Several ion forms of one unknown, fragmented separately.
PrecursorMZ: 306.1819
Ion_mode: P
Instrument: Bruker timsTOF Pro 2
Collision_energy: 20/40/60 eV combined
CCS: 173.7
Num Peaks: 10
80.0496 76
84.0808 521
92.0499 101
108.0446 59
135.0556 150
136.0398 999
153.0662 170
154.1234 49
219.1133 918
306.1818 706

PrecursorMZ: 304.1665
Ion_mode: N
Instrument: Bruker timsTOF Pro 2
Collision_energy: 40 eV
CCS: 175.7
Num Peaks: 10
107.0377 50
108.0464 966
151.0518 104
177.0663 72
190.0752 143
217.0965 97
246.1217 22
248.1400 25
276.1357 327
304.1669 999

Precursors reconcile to 305.1746 from 306.1819 as [M+H]+, 305.1738 from 304.1665 as [M-H]-.
1. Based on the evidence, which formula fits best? C16H23N3O3
2. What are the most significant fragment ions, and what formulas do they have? from the [M+H]+ precursor, 219.1133 C12H15N2O2+, 153.0662 C7H9N2O2+, 136.0398 C7H6NO2+, 135.0556 C7H7N2O+, 84.0808 C5H10N+
3. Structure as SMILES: Cc1cc(=O)c(C(=O)NC2CCCC2N2CCC(O)C2)c[nH]1
